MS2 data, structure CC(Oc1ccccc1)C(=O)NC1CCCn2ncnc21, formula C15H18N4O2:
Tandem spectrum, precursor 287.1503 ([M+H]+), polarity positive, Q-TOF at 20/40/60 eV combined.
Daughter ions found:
ProductMz	70.0405	77.0392	91.0548	93.0705	121.0651	122.0715	137.0824	139.0982	161.0826	165.1137	194.1164	287.1509
abundance	4	29	6	10	37	100	40	21	3	17	11	80
ann	C2H4N3+	C6H5+	C7H7+	C7H9+	C8H9O+	C6H8N3+	C6H9N4+	C6H11N4+	C8H9N4+	C8H13N4+	C11H16NO2+	C15H19N4O2+
